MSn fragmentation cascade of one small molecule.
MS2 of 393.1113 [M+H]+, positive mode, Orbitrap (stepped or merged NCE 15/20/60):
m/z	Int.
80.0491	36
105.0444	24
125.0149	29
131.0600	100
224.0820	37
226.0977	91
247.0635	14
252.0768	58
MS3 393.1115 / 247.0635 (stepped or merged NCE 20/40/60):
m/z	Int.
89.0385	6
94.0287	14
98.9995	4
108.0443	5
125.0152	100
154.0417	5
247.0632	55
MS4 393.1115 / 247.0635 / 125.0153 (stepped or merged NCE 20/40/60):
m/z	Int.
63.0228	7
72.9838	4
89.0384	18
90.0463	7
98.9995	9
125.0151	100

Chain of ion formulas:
C21H18ClN4O2+, minus C8H6N2O gives C13H12ClN2O+, minus C6H6N2O gives C7H6Cl+
- MolecularFormula: C21H17ClN4O2
- Structure, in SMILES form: O=C(NCc1cccc(Cl)c1)c1cccn1Cc1nc(-c2ccccc2)no1
